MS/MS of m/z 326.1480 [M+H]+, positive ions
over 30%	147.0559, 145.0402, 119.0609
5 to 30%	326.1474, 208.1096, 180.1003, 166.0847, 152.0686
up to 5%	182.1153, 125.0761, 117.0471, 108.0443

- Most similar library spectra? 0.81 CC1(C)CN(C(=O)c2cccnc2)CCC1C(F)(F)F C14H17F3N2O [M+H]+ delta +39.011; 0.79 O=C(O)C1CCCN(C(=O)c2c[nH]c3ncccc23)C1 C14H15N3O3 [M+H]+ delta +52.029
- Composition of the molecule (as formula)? C16H18F3N3O
- What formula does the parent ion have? C16H19F3N3O+
- Degrees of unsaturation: 8
- Proposed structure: CC1(C)CN(C(=O)c2c[nH]c3ncccc23)CCC1C(F)(F)F
- What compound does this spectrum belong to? 3,3-dimethyl-1-{1H-pyrrolo[2,3-b]pyridine-3-carbonyl}-4-(trifluoromethyl)piperidine
- Instrument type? Bruker timsTOF Pro 2
- CE: 40 eV
- CCS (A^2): 176.5
